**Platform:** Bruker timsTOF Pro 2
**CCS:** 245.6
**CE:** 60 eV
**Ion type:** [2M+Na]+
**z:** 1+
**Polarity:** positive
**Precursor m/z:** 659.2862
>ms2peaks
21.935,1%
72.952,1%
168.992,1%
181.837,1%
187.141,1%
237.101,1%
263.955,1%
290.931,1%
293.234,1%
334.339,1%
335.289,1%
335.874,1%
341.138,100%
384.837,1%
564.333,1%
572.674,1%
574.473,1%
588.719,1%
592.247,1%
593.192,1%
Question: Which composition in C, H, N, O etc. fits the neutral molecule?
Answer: C19H18N4O
Question: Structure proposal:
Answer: O=C(NCc1nccn1-c1ccccc1)C1CC1c1cccnc1
